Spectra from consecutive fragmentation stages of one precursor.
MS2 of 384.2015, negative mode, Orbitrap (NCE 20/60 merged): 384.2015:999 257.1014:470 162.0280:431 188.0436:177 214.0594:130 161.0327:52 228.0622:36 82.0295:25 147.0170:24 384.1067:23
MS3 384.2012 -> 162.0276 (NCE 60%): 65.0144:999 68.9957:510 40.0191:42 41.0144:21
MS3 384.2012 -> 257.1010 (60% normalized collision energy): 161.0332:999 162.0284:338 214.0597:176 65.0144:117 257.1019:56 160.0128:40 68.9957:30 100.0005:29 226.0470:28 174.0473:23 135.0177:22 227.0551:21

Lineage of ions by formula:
C18H25F3N5O- -(C13H22N2O)-> C5H3F3N3-
C18H25F3N5O- -(C7H13NO)-> C11H12F3N4-
1. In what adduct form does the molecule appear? [M-H]-
2. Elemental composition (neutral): C18H26F3N5O
3. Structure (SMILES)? c1nc(NC2CCN(CC(=O)N3CCCCCC3)CC2)cc(C(F)(F)F)n1
